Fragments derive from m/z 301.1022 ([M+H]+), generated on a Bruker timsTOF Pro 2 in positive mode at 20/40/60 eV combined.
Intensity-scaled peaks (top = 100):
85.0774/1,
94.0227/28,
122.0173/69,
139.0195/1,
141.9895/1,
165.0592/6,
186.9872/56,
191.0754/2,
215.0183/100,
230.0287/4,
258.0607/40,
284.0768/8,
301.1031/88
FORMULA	C13H17FN2O3S
SMILES	CCS(=O)(=O)c1ccc(F)c(C(=O)N2CCNCC2)c1
